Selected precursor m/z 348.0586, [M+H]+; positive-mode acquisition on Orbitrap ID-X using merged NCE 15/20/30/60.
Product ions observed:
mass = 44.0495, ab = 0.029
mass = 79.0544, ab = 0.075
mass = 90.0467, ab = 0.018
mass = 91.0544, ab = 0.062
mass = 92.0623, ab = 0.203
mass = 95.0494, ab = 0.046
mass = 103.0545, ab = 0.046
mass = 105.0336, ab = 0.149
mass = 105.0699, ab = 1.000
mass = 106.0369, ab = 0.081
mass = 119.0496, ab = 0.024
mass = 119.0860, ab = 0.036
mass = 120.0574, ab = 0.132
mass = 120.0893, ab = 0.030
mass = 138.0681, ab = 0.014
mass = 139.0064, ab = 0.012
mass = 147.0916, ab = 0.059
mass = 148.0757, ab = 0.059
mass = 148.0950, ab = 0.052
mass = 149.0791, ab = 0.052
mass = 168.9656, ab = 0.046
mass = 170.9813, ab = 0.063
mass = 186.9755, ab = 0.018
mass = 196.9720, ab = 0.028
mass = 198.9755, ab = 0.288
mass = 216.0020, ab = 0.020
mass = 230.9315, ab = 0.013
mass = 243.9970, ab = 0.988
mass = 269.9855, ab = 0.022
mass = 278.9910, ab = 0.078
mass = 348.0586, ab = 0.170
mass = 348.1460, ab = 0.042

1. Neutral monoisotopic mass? 347.0521
2. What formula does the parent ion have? C17H19BrNO2+
3. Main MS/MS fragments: 243.9970 C9H11BrNO2+; 198.9755 C8H8BrO+; 105.0699 C8H9+; 105.0336 C7H5O+; 92.0623 C7H8+
4. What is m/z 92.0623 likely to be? C7H8+
5. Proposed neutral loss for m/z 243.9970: C8H8
6. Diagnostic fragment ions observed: 91.0544 = benzyl/tropylium
7. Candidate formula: C17H18BrNO2
8. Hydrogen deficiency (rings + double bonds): 9
9. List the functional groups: amide; benzene ring; aryl bromide
10. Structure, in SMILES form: Cc1ccc(OCC(=O)NC(C)c2ccccc2)c(Br)c1
11. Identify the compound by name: 2-(2-bromo-4-methylphenoxy)-N-[(1R)-1-phenylethyl]acetamide
